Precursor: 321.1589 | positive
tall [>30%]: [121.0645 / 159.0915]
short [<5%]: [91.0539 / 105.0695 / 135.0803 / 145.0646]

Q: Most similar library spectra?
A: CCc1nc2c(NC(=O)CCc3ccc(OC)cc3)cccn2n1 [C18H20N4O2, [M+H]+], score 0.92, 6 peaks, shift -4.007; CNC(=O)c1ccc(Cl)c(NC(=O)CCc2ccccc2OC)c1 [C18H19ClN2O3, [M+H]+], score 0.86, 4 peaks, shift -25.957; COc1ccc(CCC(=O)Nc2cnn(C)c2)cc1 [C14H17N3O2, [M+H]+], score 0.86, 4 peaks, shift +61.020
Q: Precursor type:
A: [M+H]+
Q: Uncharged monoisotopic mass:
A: 320.1525
Q: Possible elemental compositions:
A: C12H21F5N2O2 (-2.2 ppm), C20H20N2O2 (-2.7 ppm), C13H25F4O2P (-3.8 ppm); 18 CHNOPSFCl formulas within 5 ppm
Q: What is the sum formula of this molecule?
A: C20H20N2O2
Q: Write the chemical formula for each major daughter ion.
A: 159.0915 C10H11N2+; 135.0803 C9H11O+; 121.0645 C8H9O+
Q: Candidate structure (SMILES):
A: n1c(C)ccc2cccc(NC(=O)CCc3ccc(OC)cc3)c12
Q: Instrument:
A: Orbitrap ID-X
Q: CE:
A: NCE 60%
